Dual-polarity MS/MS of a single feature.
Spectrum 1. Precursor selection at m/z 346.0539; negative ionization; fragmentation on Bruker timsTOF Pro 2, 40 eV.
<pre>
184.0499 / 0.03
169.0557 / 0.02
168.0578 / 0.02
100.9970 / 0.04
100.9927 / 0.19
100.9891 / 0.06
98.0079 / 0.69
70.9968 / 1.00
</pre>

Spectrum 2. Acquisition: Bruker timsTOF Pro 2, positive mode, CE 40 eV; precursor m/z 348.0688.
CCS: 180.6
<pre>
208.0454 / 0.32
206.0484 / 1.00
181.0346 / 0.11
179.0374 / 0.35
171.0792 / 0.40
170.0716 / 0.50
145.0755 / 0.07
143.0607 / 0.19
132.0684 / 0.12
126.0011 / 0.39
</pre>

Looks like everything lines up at 347.0612 from 346.0539 as [M-H]-, 347.0615 from 348.0688 as [M+H]+ neutral.
Question: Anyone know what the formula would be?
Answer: C15H14ClN5OS
Question: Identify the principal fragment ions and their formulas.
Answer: from the [M-H]- precursor, 98.0079 C4H4NS-
Question: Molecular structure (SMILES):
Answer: Cc1ccc(CNC(=O)c2scnc2C)c(-n2cc(Cl)cn2)n1
